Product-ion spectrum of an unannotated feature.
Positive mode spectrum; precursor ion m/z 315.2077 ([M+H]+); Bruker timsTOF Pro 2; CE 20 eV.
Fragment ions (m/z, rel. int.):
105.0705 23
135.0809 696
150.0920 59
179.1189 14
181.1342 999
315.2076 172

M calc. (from [M+H]+): 315.2077 - 1.0073 = 314.2004 Da
For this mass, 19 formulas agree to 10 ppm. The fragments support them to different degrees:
C16H27FN2O3 -0.5 ppm, 100%
C19H26N2O2 +3.2 ppm, 100%
C9H24F2N8O2 +4.4 ppm, 56%
C16H30N2O2S -7.6 ppm, 100%
C12H23FN8O +8.1 ppm, 100%
Equal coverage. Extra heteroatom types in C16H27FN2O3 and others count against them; C19H26N2O2 stands (+3.2 ppm, RDBE 8).
Reading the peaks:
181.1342 C10H17N2O+, loss of C9H10O
150.0920 C9H12NO+, loss of C10H15NO
135.0809 C9H11O+, loss of C10H16N2O
Structure: c1(C)c(CN(C)C(C)c2ccccc2OC)ncc(C)c1OC (C19H26N2O2).
